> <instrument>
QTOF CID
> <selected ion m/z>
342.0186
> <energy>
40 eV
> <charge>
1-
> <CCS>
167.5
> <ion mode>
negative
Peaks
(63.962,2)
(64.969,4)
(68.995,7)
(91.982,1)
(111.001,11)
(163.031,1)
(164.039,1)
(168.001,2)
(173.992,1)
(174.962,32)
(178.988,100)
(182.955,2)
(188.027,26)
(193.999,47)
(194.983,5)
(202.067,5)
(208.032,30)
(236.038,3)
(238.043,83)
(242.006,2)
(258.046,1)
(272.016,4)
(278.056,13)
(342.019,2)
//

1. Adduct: [M-H]-
2. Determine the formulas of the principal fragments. 272.016 C11H11ClNO3S-; 178.988 C7H3ClF3-; 174.962 C6H4ClO2S-; 111.001 C6H4Cl-; 68.995 CF3-
3. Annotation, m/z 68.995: CF3-
4. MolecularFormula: C12H13ClF3NO3S
5. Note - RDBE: 5
6. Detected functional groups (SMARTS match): sulfonamide, benzene ring, trifluoromethyl, aryl chloride
7. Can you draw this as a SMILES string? O=S(=O)(NCC1CCOC1)c1ccc(Cl)cc1C(F)(F)F
